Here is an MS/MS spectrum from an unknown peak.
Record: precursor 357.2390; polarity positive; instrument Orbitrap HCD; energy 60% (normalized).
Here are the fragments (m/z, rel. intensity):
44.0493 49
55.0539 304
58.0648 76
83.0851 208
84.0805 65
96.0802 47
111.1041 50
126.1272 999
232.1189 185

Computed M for [M+H]+: 357.2390 - 1.0073 = 356.2317
Only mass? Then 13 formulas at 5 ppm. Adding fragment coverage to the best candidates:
C19H36N2S2 -0.8 ppm, 100%
C14H28F4N6 +1.6 ppm, 91%
C19H28N6O -2.1 ppm, 100%
C11H30ClFN10 -2.9 ppm, 98%
Both C19H28N6O and C19H36N2S2 account for the product ions equally. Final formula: C19H28N6O (-2.1 ppm, RDBE 9).
What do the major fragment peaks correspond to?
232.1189 C11H14N5O+, loss of C8H15N
126.1272 C8H16N+, loss of C11H13N5O
111.1041 C7H13N+, loss of C12H16N5O
96.0802 C6H10N+, loss of C13H19N5O
84.0805 C5H10N+, loss of C14H19N5O; tetrahydropyridinium (piperidine type)
83.0851 C6H11+, loss of C13H18N6O
58.0648 C3H8N+, loss of C16H21N5O
55.0539 C4H7+, loss of C15H22N6O
44.0493 C2H6N+, loss of C17H23N5O
Result: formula C19H28N6O, SMILES CCOc1ccc(Nc2nc(N)nc(CN3CC(C)CC(C)C3)n2)cc1
